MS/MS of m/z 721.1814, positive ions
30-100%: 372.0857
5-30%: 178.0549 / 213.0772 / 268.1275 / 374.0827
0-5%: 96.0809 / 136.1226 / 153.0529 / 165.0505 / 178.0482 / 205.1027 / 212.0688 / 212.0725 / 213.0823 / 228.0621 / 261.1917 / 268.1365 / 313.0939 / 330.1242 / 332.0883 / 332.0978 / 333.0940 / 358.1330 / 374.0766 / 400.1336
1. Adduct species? [2M+Na]+
2. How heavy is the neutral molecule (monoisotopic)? 349.0959
3. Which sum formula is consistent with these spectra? C15H18F3NO3S
4. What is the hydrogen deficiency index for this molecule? 6
5. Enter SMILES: CC1(S(=O)(=O)N2CC(O)CC2c2ccc(C(F)(F)F)cc2)CC1
6. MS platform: Bruker timsTOF Pro 2
7. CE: 60 eV
8. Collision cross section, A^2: 255.9
